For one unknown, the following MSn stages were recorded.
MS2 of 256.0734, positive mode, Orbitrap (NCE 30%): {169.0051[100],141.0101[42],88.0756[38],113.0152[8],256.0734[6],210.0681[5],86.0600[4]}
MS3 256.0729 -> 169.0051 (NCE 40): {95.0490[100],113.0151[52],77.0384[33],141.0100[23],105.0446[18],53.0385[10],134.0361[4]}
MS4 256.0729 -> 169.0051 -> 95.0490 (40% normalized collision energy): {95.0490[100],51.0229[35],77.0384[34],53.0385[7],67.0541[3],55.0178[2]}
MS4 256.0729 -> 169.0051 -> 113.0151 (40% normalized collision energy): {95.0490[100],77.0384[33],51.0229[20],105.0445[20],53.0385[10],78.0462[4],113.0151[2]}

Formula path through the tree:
C12H15ClNO3+ -(C4H9NO)-> C8H6ClO2+ -(C2O2)-> C6H6Cl+
- Which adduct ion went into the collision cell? [M+H]+
- MolecularFormula: C12H14ClNO3
- Which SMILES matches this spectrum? C1CN(C(C(=O)O)c2ccc(Cl)cc2)CCO1
